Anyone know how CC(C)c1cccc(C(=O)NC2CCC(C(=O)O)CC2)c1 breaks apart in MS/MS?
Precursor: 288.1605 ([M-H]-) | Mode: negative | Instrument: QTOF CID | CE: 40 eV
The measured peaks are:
peak_mz,norm. int.,assignment
119.0868,0.564,C9H11-
124.0782,0.038,C7H10NO-
125.0611,0.061,C7H9O2-
162.0928,0.322,C10H12NO-
163.0775,0.055,
168.0668,0.031,C8H10NO3-
188.1087,0.177,C12H14NO-
242.1553,0.055,C16H20NO-
244.1714,0.491,C16H22NO-
270.1507,0.022,C17H20NO2-
288.1616,1.000,C17H22NO3-
CCS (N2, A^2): 174.7
